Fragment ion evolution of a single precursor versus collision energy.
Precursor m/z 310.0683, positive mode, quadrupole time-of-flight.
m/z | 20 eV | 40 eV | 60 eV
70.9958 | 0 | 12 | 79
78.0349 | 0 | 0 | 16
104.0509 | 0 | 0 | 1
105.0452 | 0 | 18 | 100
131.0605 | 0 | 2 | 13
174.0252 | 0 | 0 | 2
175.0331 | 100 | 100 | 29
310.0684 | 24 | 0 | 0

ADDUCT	[M+H]+
FORMULA	C13H15N3O2S2
SMILES	O=S1(=O)CCC(NCc2csc(-c3ccccn3)n2)C1
